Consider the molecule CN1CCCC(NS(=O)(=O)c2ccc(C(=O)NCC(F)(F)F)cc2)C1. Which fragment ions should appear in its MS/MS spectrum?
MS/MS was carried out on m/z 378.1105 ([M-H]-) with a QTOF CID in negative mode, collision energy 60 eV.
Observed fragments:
mass:
63.963 65.998 76.001 76.031 103.995 128.038 139.993 141.002 149.029 177.070 201.041 226.136
Abund:
0.25 0.13 0.80 0.22 0.72 0.19 0.74 0.16 0.30 1.00 0.17 0.44
